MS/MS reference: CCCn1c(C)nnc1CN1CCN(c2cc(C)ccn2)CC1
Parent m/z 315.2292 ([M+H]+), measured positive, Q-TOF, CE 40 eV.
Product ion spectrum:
tall [> 30 %]:
135.0922 / 161.1078
medium [5–30 %]:
82.0659 / 109.0767 / 133.0765 / 190.1344
short [≤ 5 %]:
92.0505 / 159.0924
Ion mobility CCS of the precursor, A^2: 176.4
